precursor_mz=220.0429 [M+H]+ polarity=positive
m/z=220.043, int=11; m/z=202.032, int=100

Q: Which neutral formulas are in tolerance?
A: C9H3F2N5 (-0.1 ppm), C5H8F3NO5 (+0.8 ppm), C11H9NO2S (+1.0 ppm), C6H10ClN5S (+4.9 ppm); 6 CHNOPSFCl formulas within 5 ppm
Q: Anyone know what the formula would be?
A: C11H9NO2S
Q: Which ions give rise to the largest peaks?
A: 202.032 C11H8NOS+
Q: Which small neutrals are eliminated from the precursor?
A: H2O (water) to 202.032
Q: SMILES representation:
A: O=C(O)c1ncsc1Cc1ccccc1
Q: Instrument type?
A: Orbitrap ID-X
Q: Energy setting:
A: 15% (normalized)
